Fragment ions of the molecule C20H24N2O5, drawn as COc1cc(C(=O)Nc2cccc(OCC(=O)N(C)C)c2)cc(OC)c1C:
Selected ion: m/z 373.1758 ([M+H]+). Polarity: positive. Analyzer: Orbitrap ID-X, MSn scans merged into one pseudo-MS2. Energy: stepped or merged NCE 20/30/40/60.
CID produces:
5-30% at m/z 65.039 [C5H5+]	123.080 [C8H11O+]	169.086	355.165 [C20H23N2O4+].
above 30% of base peak at m/z 58.065 [C3H8N+]	91.054 [C7H7+]	179.070 [C10H11O3+]	373.176 [C20H25N2O5+].
